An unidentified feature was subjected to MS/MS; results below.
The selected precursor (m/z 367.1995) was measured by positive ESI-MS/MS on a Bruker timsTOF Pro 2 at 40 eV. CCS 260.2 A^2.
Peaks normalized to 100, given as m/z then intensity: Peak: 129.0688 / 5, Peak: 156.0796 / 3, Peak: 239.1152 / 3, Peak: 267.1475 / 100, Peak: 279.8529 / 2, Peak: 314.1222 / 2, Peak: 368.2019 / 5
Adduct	[M+Na]+
Precursor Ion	C20H28N2NaO3+
Neutral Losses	C5H8O2 (a Boc group, as isobutene + CO2) to 267.1475
Formula	C20H28N2O3
Rdbe	8
Smiles	CC(C)(C)OC(=O)NC1(CC(=O)NC2CCc3ccccc32)CCC1
